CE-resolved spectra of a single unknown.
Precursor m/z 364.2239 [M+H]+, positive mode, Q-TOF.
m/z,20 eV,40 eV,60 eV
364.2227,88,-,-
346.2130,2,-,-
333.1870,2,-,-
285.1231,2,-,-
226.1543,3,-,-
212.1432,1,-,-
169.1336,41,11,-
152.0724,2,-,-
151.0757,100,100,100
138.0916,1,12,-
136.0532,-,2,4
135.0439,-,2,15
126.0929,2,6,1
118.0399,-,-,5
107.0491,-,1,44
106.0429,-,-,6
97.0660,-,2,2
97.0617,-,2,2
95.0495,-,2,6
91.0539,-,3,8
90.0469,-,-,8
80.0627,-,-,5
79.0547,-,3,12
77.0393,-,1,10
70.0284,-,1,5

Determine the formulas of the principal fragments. 169.1336 C9H17N2O+; 151.0757 C9H11O2+; 138.0916 C8H12NO+; 135.0439 C8H7O2+; 107.0491 C7H7O+; 79.0547 C6H7+
What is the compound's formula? C19H29N3O4
What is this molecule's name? 2-[(1-{[(3,4-dimethoxyphenyl)methyl]carbamoyl}ethyl)amino]-N-methylcyclopentane-1-carboxamide
Q: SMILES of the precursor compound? CNC(=O)C1CCCC1NC(C)C(=O)NCc1ccc(OC)c(OC)c1
